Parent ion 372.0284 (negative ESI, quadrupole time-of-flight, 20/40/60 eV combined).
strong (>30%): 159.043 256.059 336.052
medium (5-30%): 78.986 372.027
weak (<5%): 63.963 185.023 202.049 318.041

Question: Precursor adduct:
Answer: [M+Cl]-
Question: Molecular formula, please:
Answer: C13H14F3NO4S
Question: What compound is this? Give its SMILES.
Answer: O=C(Cc1ccc(C(F)(F)F)cc1)NC1CS(=O)(=O)CC1O
